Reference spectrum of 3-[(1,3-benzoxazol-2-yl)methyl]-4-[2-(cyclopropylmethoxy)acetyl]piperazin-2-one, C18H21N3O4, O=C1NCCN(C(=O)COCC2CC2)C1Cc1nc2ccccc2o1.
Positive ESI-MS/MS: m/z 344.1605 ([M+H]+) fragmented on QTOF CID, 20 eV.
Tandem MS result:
mz | abundance | ion
:--- | :--- | :---
134.061 | 5 | C8H8NO+
172.040 | 11 | C10H6NO2+
188.108 | 12 | 
218.118 | 4 | 
232.109 | 14 | C12H14N3O2+
286.155 | 11 | C16H20N3O2+
290.115 | 29 | C14H16N3O4+
344.161 | 100 | C18H22N3O4+
